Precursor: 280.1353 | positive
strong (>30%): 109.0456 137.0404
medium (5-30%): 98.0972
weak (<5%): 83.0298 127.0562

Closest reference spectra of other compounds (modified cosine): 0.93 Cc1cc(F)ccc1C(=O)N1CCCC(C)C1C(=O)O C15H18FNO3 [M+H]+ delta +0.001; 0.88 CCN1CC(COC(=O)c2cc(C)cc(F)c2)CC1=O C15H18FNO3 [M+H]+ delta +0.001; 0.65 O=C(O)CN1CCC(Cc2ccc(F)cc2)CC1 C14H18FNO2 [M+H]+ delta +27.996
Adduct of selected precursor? [M+H]+
Which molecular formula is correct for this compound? C15H18FNO3
What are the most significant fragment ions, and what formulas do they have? 137.0404 C8H6FO+; 109.0456 C7H6F+; 98.0972 C6H12N+
What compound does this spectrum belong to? 1-(3-fluoro-5-methylbenzoyl)-3-methylpiperidine-2-carboxylic acid
Molecular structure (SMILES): OC(=O)C1C(C)CCCN1C(=O)c1cc(C)cc(F)c1
MS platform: Bruker timsTOF Pro 2
CE: 40 eV
Collision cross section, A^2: 162.6
